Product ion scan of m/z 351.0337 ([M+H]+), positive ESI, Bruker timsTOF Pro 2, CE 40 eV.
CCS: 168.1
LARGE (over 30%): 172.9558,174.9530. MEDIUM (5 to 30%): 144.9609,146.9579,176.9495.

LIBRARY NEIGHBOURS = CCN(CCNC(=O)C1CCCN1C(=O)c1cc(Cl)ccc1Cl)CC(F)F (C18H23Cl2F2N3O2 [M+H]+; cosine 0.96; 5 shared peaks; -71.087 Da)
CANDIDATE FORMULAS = C13H16Cl2N2O3S (+1.6 ppm), C10H7FN10S2 (-4.7 ppm), C9H20ClN2O4PS2 (-7.5 ppm); 149 CHNOPSFCl formulas within 10 ppm
FORMULA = C13H16Cl2N2O3S
FRAGMENTS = 172.9558 C7H3Cl2O+; 144.9609 C6H3Cl2+
SMILES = CS(=O)(=O)N1CCCN(C(=O)c2cccc(Cl)c2Cl)CC1
NAME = 1-(2,3-dichlorobenzoyl)-4-methanesulfonyl-1,4-diazepane
